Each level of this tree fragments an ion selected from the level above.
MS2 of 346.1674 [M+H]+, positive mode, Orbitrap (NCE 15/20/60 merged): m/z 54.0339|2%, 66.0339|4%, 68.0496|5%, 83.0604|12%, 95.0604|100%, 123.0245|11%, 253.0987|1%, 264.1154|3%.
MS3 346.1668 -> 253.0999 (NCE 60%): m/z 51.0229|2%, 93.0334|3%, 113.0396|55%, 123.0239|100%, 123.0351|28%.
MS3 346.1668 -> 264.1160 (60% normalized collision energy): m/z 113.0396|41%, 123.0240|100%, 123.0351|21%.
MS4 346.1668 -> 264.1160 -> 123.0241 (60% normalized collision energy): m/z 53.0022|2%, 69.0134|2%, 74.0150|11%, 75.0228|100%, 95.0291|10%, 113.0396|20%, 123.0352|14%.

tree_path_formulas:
C17H21FN5O2+ -(C4H6N2)-> C13H15FN3O2+ -(C6H11N3O)-> C7H4FO+
formula: C17H20FN5O2
smiles: C(NC(=O)N1CCN(C(=O)c2cccc(F)c2)CC1)c1cn[nH]c1C
name: 4-(3-fluorobenzoyl)-N-[(3-methyl-1H-pyrazol-4-yl)methyl]piperazine-1-carboxamide
